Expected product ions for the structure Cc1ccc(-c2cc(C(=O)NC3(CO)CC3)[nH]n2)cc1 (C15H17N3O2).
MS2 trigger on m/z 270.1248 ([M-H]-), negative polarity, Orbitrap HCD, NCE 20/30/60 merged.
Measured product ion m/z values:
270.1243 100 C15H16N3O2-
252.1142 4 C15H14N3O-
241.0848 2 C13H11N3O2-
240.1137 14 C14H14N3O-
226.1344 7 C14H16N3-
182.0715 4 C11H8N3-
171.0923 5
162.0468 5
157.0765 54 C10H9N2-
112.0399 19 C5H6NO2-
84.0450 3 C4H6NO-
65.0140 8 C3HN2-
41.9981 4 CNO-
40.0188 8 C2H2N-
